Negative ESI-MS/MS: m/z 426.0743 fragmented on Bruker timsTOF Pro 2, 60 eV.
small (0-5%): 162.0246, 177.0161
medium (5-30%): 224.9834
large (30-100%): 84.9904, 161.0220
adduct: [M-H]-
precursor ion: C18H15F3N3O4S-
formula: C18H16F3N3O4S
smiles: Cc1c(NS(=O)(=O)c2ccc(OC(F)(F)F)cc2)c(=O)n(-c2ccccc2)n1C
